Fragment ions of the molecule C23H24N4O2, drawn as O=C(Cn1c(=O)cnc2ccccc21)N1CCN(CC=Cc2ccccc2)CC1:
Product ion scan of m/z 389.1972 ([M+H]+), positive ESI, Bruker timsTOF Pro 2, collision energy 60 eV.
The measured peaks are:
mass_to_charge:117.070, relInt:1.00
mass_to_charge:115.055, relInt:0.76
mass_to_charge:91.055, relInt:0.35
mass_to_charge:131.061, relInt:0.13
